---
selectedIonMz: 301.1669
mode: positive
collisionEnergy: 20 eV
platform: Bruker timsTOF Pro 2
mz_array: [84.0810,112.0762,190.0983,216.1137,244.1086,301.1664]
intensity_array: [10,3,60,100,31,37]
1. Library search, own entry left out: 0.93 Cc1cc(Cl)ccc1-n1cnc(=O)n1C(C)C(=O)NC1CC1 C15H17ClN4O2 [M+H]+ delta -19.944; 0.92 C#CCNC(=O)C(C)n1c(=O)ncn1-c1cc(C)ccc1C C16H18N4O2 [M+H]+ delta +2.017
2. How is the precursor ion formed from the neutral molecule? [M+H]+
3. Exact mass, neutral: 300.1586
4. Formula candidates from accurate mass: C15H25ClN2O2 (-2.8 ppm), C16H20N4O2 (+3.3 ppm), C11H20F4N4O (+7.7 ppm); 24 CHNOPSFCl formulas within 10 ppm
5. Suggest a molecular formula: C16H20N4O2
6. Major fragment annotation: 244.1086 C13H14N3O2+; 216.1137 C12H14N3O+; 190.0983 C10H12N3O+; 84.0810 C5H10N+
7. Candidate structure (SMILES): c1(-n2cnc(=O)n2C(C)C(=O)NC2CC2)cc(C)ccc1C
8. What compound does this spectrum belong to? N-cyclopropyl-2-[2-(2,5-dimethylphenyl)-5-oxo-2,5-dihydro-1H-1,2,4-triazol-1-yl]propanamide
